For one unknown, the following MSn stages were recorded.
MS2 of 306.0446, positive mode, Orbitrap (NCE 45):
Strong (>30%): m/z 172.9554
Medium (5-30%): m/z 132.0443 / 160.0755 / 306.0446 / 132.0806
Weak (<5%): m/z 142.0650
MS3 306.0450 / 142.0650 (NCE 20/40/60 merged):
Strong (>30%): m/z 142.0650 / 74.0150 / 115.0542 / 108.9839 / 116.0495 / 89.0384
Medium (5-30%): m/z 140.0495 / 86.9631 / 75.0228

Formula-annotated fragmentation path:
C16H14Cl2NO+, minus C6H6Cl2O gives C10H8N+
ADDUCT: [M+H]+
FORMULA: C16H13Cl2NO
SMILES: O=C(c1c(Cl)cccc1Cl)N1CCCc2ccccc21
